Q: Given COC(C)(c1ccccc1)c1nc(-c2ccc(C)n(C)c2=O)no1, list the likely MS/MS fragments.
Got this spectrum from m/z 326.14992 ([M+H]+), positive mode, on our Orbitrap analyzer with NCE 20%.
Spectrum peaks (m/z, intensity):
103.05387 <0.03> 135.08008 <1.00> 146.05970 <0.13> 149.07059 <0.08> 192.07643 <0.04> 266.12864 <0.04>
